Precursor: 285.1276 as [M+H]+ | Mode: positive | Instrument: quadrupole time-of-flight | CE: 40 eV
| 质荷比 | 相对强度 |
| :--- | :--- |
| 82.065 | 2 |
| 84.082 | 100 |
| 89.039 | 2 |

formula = C13H20N2O3S
diagnostic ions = 84.082 = tetrahydropyridinium (piperidine type)
groups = methoxy; secondary amine; sulfonamide; benzene ring; piperidine
name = 3-(methoxymethyl)-N-[(3S)-piperidin-3-yl]benzene-1-sulfonamide
smiles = C(OC)c1cccc(S(=O)(=O)NC2CCCNC2)c1
